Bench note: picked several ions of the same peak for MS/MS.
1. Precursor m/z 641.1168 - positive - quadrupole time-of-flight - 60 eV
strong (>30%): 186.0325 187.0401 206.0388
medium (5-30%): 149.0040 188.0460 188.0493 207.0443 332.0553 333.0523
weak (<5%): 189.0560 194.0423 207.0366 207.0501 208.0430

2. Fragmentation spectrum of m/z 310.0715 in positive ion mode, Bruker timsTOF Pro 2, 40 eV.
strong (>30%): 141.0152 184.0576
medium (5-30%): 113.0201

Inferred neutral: 309.0638 from 641.1168 as [2M+Na]+, 309.0642 from 310.0715 as [M+H]+
1. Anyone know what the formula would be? C15H13F2NO2S
2. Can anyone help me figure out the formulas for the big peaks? from the [M+H]+ precursor, 184.0576 C9H8F2NO+, 141.0152 C7H3F2O+, 113.0201 C6H3F2+
3. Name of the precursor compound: N-[2-(benzenesulfinyl)ethyl]-2,3-difluorobenzamide
4. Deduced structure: O=C(NCCS(=O)c1ccccc1)c1cccc(F)c1F
